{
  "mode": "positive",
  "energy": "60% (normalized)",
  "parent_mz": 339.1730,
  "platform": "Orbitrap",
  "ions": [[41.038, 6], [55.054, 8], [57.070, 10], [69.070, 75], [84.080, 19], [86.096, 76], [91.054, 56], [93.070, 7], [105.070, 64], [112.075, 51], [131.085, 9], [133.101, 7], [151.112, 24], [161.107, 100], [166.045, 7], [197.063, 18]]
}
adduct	[M+H]+
neutral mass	338.1664
formula	C17H26N2O3S
smiles	CC(C)(C)c1ccc(S(=O)(=O)NCC(=O)N2CCCCC2)cc1
